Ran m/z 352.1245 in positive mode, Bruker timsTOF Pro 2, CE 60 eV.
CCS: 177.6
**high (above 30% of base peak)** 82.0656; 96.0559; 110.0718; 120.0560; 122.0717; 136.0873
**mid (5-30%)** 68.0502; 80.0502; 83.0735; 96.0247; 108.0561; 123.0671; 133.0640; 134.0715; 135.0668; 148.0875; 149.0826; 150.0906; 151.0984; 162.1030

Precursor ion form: [M+H]+. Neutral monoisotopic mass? 351.1165. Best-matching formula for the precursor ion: C15H19FN5O2S+. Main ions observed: 136.0873 C7H10N3+, 134.0715 C7H8N3+, 122.0717 C6H8N3+, 120.0560 C6H6N3+, 110.0718 C5H8N3+, 108.0561 C5H6N3+, 96.0559 C4H6N3+, 82.0656 C5H8N+. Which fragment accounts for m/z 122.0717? C6H8N3+. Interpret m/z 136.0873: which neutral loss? C8H9FN2O2S. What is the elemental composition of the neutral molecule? C15H18FN5O2S. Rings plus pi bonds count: 9. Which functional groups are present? sulfonamide; pyridine; piperidine; aryl fluoride. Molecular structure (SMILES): O=S(=O)(c1cncc(F)c1)N1CCCC(c2nncn2C2CC2)C1.
